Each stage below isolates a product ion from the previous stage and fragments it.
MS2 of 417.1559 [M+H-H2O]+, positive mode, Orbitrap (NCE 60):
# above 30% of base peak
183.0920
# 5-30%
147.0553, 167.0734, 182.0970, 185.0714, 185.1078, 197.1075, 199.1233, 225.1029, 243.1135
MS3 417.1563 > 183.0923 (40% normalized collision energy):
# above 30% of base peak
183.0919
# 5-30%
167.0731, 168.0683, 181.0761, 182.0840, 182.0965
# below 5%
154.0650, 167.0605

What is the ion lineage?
C23H21N4O4+ -(C11H10N2O4)-> C12H11N2+
Q: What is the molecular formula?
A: C23H22N4O5
Q: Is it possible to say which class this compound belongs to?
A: Organoheterocyclic compounds > Diazanaphthalenes > Benzodiazines
Q: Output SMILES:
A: CC1(C)NC2N(C1=O)c1ccccc1C2(O)CC(C(=O)O)n1cnc2ccccc2c1=O
Q: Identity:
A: Tryptoquivaline Q
